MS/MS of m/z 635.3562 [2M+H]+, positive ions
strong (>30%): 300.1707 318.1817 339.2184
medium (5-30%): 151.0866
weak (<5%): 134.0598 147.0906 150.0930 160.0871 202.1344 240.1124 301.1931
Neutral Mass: 317.1739
Formula: C17H23N3O3
Fragments: 318.1817 C17H24N3O3+; 300.1707 C17H22N3O2+; 151.0866 C8H11N2O+
Smiles: CCc1cccc(C(=O)NC2CCC(=O)NC2C2CCCO2)n1
Instrument: Bruker timsTOF Pro 2
Collision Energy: 20/40/60 eV combined
Ccs: 263.0
